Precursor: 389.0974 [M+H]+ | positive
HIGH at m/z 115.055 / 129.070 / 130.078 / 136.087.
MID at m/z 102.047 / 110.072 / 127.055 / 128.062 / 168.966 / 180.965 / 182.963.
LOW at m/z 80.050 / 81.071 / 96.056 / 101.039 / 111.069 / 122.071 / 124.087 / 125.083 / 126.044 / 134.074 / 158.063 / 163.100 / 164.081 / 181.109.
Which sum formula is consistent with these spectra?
C18H21BrN4O
Formula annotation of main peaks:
136.087 C7H10N3+, 130.078 C10H10+, 129.070 C10H9+, 128.062 C10H8+, 115.055 C9H7+
SMILES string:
Cc1nnc2n1CC(C(=O)NCC1(c3ccccc3Br)CC1)CC2
MS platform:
Bruker timsTOF Pro 2
Collision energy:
60 eV
CCS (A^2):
181.2
